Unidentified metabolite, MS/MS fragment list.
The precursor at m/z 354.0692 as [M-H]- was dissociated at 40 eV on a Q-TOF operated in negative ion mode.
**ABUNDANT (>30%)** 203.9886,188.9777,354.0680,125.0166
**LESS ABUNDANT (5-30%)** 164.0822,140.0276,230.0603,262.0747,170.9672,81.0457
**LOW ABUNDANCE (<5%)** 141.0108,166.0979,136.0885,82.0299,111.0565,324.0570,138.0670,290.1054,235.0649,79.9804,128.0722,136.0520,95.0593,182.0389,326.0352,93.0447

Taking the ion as [M-H]-, the neutral mass is 354.0692 + 1.0073 = 355.0765 Da.
Mass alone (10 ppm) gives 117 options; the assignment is C15H18ClN3O3S, error +2.1 ppm, RDBE 8.
Interpreting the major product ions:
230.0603 C8H12N3O3S-, loss of C7H5Cl
203.9886 C7H7ClNO2S-, loss of C8H10N2O
188.9777 C7H6ClO2S-, loss of C8H11N3O
164.0822 C8H10N3O-, loss of C7H7ClO2S
125.0166 C7H6Cl-, loss of C8H11N3O3S
Which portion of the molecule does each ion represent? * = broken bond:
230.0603 *S(=O)(=O)NC1CCOC1c1cnn(C)c1
203.9886 *NS(=O)(=O)c1cc(Cl)ccc1C
188.9777 *S(=O)(=O)c1cc(Cl)ccc1C
164.0822 *NC1CCOC1c1cnn(C)c1
We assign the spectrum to 5-chloro-2-methyl-N-[(2R,3S)-2-(1-methyl-1H-pyrazol-4-yl)oxolan-3-yl]benzene-1-sulfonamide, formula C15H18ClN3O3S, SMILES Cc1ccc(Cl)cc1S(=O)(=O)NC1CCOC1c1cnn(C)c1.
